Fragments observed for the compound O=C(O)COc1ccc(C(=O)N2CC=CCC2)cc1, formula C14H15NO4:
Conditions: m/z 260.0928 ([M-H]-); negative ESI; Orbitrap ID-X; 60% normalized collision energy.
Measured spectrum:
strong (>30%): 41.998 [CNO-] 148.040 [C8H6NO2-]
medium (5-30%): 93.034 [C6H5O-] 118.030 [C7H4NO-] 202.088 [C12H12NO2-]
weak (<5%): 92.026 [C6H4O-] 108.021
